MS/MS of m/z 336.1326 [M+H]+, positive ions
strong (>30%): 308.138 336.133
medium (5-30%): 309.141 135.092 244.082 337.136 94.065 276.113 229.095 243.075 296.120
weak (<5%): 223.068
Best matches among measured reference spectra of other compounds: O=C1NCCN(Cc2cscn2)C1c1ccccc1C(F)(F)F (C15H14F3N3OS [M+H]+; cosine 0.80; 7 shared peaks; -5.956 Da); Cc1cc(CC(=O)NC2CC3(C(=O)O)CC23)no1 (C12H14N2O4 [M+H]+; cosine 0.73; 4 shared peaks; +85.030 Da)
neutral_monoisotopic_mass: 335.1245
Formula: C17H16F3N3O
Best-matching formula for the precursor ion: C17H17F3N3O+
Note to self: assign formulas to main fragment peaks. 308.138 C16H17F3N3+, 296.120 C17H15FN3O+, 276.113 C17H14N3O+, 244.082 C11H11F3N2O+, 243.075 C11H10F3N2O+, 229.095 C11H12F3N2+, 135.092 C8H11N2+, 94.065 C6H8N+
Losses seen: CO (carbon monoxide) to 308.138
SMILES: O=C1NCCN(Cc2ccccn2)C1c1ccccc1C(F)(F)F
What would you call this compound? 4-[(pyridin-2-yl)methyl]-3-[2-(trifluoromethyl)phenyl]piperazin-2-one
Instrument: Bruker timsTOF Pro 2
Which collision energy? 20 eV
CCS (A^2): 168.1
